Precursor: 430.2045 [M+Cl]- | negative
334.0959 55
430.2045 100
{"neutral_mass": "395.2355", "formula": "C19H33N5O2S", "smiles": "O1CCN(C2(CNC(=O)NCc3nnc(C(C)(C)C)s3)CCCCC2)CC1", "instrument": "Orbitrap ID-X", "collision_energy": "NCE 15%"}
